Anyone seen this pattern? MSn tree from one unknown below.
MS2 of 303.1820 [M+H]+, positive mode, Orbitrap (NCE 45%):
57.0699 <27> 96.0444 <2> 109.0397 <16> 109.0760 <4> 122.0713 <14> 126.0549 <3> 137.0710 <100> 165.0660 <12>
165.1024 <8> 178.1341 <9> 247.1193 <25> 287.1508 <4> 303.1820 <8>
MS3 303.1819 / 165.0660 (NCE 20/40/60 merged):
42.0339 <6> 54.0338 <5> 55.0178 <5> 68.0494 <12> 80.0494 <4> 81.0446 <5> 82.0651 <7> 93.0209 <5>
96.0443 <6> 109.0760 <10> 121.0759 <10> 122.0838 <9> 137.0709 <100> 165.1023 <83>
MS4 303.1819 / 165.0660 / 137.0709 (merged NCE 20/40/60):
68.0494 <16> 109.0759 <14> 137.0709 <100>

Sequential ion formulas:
C16H23N4O2+, minus C8H14N2 gives C8H9N2O2+, minus CO gives C7H9N2O+
- State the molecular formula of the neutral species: C16H22N4O2
- Identify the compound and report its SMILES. COc1ccc(N(C)C(=O)c2cc(C(C)(C)C)nn2C)cn1
